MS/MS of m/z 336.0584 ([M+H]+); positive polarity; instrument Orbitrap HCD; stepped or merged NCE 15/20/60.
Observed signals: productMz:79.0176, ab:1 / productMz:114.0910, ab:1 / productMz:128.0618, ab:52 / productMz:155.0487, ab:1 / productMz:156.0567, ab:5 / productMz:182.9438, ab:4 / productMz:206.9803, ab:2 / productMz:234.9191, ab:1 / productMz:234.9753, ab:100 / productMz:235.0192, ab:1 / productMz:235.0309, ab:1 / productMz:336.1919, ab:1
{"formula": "C16H18BrNO2", "groups": "secondary amine, benzene ring, furan, aryl bromide", "smiles": "Brc1ccc(-c2ccc(CNCC3CCCO3)o2)cc1", "name": "1-[5-(4-bromophenyl)furan-2-yl]-N-(tetrahydrofuran-2-ylmethyl)methanamine"}
